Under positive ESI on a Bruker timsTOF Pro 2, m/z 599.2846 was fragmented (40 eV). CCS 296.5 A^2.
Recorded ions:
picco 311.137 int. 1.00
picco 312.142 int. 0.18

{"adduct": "[2M+Na]+", "formula": "C16H20N2O3", "fragments": "311.137 C16H20N2NaO3+"}
